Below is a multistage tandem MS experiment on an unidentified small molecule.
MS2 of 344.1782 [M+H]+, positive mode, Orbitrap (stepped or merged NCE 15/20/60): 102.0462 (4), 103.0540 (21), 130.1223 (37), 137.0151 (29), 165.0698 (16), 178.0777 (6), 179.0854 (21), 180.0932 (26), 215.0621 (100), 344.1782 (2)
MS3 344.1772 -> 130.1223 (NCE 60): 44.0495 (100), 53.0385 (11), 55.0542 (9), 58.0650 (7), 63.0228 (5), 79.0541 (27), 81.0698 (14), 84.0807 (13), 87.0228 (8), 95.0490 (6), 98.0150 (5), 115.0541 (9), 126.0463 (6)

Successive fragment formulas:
C21H27ClNO+ -(C14H11Cl)-> C7H16NO+
Assigned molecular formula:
C21H26ClNO
Elucidated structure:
CN1CCCC1CCOC(C)(c1ccccc1)c1ccc(Cl)cc1
What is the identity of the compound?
clemastine
